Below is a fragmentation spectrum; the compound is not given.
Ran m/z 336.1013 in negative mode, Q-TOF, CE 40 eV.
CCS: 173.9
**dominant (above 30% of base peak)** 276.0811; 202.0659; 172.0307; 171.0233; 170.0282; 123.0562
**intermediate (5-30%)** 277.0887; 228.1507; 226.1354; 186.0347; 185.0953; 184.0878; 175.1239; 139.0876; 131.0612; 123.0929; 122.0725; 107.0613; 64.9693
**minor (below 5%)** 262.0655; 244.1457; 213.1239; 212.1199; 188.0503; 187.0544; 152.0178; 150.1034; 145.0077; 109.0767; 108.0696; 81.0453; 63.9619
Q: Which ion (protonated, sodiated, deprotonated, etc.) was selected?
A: [M-H]-
Q: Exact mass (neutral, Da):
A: 337.1096
Q: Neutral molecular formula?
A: C15H19N3O4S
Q: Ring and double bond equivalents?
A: 8
Q: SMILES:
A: CC(C)c1nc(S(=O)(=O)NCc2ccc(C(=O)O)cc2)cn1C
Q: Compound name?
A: 4-{[1-methyl-2-(propan-2-yl)-1H-imidazole-4-sulfonamido]methyl}benzoic acid
